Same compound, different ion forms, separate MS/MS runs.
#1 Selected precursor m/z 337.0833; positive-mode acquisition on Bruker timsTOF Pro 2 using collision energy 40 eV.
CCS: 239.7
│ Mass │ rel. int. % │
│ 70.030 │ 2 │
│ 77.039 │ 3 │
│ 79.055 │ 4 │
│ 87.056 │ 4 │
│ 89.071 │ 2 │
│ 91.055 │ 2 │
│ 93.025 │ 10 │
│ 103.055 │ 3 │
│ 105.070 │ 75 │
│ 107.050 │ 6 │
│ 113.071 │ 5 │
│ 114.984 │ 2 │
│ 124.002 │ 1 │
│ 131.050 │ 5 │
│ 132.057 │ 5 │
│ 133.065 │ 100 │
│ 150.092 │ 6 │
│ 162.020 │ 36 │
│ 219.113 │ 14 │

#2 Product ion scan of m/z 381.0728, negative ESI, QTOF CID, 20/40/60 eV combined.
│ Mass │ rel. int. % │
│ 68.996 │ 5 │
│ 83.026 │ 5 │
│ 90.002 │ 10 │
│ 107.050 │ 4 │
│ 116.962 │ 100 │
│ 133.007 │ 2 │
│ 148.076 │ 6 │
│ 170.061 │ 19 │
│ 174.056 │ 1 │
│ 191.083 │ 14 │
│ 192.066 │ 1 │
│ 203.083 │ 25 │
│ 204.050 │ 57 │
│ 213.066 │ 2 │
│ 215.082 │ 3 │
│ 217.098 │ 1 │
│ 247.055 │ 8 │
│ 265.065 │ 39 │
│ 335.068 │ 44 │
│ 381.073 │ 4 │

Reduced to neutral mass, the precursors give 336.0760 from 337.0833 as [M+H]+, 336.0746 from 381.0728 as [M+HCOO]-.
formula	C13H15F3N2O3S
fragments	from the [M+HCOO]- precursor, 335.068 C13H14F3N2O3S-, 265.065 C12H13N2O3S-, 203.083 C11H11N2O2-, 170.061 C11H8NO-, 116.962 CF3OS-
smiles	O=C(NCCS(=O)C(F)(F)F)NC1COc2ccccc2C1
